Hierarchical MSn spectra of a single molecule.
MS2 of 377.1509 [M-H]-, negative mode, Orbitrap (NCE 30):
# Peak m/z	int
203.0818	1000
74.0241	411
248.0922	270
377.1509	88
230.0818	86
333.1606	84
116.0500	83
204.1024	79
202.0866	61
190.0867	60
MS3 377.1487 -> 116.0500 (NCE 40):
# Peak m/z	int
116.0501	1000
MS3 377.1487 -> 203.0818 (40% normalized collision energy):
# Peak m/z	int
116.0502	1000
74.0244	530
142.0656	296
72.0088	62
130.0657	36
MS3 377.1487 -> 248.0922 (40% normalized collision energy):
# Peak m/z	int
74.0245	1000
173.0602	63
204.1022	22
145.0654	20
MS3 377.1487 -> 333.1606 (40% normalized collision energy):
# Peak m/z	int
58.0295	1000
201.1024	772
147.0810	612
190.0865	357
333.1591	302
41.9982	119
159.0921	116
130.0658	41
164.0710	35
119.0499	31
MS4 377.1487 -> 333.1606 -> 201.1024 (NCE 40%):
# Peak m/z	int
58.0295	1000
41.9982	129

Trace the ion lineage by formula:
C22H21N2O4- -(C14H15NO4)-> C8H6N-
C22H21N2O4- -(C11H10O2)-> C11H11N2O2-
C22H21N2O4- -(C9H7N)-> C13H14NO4-
C22H21N2O4- -(CO2)-> C21H21N2O2- -(C9H8O)-> C12H13N2O-
Question: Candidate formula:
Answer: C22H22N2O4
Question: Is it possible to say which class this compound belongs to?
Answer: Organic acids and derivatives / Carboxylic acids and derivatives
Question: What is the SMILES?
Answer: O=C(CCc1ccc2c(c1)CCO2)NC(Cc1c[nH]c2ccccc12)C(=O)O
